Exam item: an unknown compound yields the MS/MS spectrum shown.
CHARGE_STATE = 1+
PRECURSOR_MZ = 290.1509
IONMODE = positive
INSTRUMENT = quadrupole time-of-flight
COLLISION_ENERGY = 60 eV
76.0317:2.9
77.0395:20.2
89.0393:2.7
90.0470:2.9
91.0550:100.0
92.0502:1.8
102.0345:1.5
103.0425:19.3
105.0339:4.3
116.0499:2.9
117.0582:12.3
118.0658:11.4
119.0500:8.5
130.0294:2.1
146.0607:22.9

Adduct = [M+H]+
Neutral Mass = 289.1426
Precursor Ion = C15H20N3O3+
Fragments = 146.0607 C9H8NO+, 91.0550 C7H7+, 77.0395 C6H5+
Diagnostic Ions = 91.0550 = benzyl/tropylium, 77.0395 = phenyl
Formula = C15H19N3O3
Rdbe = 8
Groups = amide; methoxy; tertiary amine; nitrile; benzene ring; morpholine
Smiles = COc1ccc(CN2CCOC(C)C2C(N)=O)cc1C#N
Name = (2R,3S)-4-[(3-cyano-4-methoxyphenyl)methyl]-2-methylmorpholine-3-carboxamide
